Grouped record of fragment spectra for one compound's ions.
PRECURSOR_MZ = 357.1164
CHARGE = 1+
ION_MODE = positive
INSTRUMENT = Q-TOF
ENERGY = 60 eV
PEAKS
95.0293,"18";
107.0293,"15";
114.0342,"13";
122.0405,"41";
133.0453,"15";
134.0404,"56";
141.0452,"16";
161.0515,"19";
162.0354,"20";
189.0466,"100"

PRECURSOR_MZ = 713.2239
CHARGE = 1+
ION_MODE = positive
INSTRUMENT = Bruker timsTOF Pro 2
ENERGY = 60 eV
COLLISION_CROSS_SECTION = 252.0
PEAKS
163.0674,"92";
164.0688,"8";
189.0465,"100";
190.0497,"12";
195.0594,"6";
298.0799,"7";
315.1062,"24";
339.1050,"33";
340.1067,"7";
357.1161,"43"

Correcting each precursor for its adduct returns 356.1091 from 357.1164 as [M+H]+; 356.1083 from 713.2239 as [2M+H]+.
Question: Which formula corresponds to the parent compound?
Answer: C18H14F2N4O2
Question: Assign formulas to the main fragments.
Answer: from the [2M+H]+ precursor, 357.1161 C18H15F2N4O2+; 339.1050 C18H13F2N4O+
Question: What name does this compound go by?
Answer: N-(3-acetamido-4-fluorophenyl)-1-(2-fluorophenyl)-1H-pyrazole-4-carboxamide
Question: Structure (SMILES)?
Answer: CC(=O)Nc1cc(NC(=O)c2cnn(-c3ccccc3F)c2)ccc1F
